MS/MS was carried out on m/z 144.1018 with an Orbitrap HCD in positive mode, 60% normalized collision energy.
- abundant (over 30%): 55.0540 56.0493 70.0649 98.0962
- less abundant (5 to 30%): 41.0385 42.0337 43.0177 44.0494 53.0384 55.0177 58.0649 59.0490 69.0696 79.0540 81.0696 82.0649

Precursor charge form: [M+H]+. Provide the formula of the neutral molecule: C7H13NO2. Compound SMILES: CC1NCCCC1C(=O)O.
